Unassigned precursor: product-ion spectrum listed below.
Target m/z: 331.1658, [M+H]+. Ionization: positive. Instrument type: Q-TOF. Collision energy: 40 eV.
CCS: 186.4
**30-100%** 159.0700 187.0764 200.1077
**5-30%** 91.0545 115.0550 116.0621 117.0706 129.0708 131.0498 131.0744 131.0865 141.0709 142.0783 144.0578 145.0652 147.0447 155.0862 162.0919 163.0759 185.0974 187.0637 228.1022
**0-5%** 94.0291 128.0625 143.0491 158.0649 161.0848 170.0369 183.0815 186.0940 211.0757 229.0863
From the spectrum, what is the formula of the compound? C18H22N2O4
Functional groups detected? ester, urea, benzene ring
Identify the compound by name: propan-2-yl 6-methyl-2-oxo-4-[4-(prop-2-en-1-yloxy)phenyl]-1,2,3,4-tetrahydropyrimidine-5-carboxylate
Structure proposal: c1(C2NC(=O)NC(C)=C2C(=O)OC(C)C)ccc(OCC=C)cc1
